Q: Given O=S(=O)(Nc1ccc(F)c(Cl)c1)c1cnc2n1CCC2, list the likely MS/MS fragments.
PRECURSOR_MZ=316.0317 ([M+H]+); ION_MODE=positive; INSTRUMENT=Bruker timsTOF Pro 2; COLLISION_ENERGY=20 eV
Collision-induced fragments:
above 30% of base peak | 171.023 [C6H7N2O2S+], 316.032 [C12H12ClFN3O2S+]
5-30% | 123.056, 145.010, 189.033
below 5% | 109.076 [C6H9N2+], 95.061 [C5H7N2+]
Ion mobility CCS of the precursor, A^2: 168.3
